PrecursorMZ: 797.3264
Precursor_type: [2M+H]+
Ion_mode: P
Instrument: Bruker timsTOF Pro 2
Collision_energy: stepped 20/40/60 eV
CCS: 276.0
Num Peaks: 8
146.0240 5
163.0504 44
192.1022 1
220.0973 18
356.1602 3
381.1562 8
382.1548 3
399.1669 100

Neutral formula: C20H22N4O5
Putative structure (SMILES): COc1cc(OC)cc(N2CCC(NC(=O)c3cccc(NC(N)=O)c3)C2=O)c1
